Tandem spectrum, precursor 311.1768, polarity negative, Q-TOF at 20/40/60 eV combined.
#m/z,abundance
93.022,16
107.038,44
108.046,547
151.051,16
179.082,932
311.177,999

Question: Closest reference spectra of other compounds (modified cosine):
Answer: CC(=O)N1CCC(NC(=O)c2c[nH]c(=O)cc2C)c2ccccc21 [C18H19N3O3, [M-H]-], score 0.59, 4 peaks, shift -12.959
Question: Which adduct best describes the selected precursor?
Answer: [M-H]-
Question: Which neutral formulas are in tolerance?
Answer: C19H24N2O2 (+1.0 ppm), C13H30Cl2N4 (-2.2 ppm), C14H25ClN6 (+3.7 ppm), C18H29ClO2 (-4.9 ppm); 26 CHNOPSFCl formulas within 10 ppm
Question: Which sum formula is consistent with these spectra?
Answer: C19H24N2O2
Question: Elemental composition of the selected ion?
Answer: C19H23N2O2-
Question: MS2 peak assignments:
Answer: 179.082 C9H11N2O2-; 108.046 C6H6NO-; 107.038 C6H5NO-
Question: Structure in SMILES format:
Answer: CCC(Cc1ccccc1)N(CC)C(=O)c1c[nH]c(C)cc1=O
